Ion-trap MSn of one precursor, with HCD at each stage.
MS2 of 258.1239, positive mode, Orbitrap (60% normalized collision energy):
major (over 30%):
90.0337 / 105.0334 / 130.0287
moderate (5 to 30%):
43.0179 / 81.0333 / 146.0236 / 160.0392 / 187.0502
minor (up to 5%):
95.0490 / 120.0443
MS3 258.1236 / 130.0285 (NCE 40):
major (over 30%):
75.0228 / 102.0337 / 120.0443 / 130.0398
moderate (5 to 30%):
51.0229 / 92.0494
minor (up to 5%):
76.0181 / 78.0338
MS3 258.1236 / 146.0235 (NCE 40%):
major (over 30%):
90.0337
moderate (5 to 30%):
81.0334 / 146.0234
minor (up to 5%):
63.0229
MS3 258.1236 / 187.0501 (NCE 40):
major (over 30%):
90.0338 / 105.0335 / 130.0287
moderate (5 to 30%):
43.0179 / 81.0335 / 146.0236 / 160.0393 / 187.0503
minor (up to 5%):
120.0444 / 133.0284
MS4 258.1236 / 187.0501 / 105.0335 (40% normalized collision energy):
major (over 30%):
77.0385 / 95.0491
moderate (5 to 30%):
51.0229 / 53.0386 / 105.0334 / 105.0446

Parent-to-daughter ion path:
C14H16N3O2+, minus C6H12N2O gives C8H4NO+
C14H16N3O2+, minus C4H9N gives C10H7N2O2+, minus C3H2N2O gives C7H5O+
How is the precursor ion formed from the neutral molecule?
[M+H]+
Formula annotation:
C14H15N3O2
Annotation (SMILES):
Cc1nnc(-c2ccccc2C(=O)N2CCCC2)o1
